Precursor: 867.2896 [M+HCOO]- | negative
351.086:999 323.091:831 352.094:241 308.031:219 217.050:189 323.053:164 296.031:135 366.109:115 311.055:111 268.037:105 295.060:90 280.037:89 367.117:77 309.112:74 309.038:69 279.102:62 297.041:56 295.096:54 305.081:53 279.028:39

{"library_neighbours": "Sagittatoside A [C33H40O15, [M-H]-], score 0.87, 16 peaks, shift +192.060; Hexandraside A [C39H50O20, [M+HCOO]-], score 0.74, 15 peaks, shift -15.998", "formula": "C39H50O19", "fragments": "367.117 C21H19O6-; 366.109 C21H18O6-", "class": "Flavonoids / Flavonoid glycosides", "np_class": "Shikimates and Phenylpropanoids / Flavonoids", "smiles": "COc1ccc(-c2oc3c(CC=C(C)C)c(OC4OC(CO)C(O)C(O)C4O)cc(O)c3c(=O)c2OC2OC(C)C(O)C(O)C2OC2OC(C)C(O)C(O)C2O)cc1", "name": "Epimedin C", "instrument": "Orbitrap ID-X", "collision_energy": "NCE 60%"}
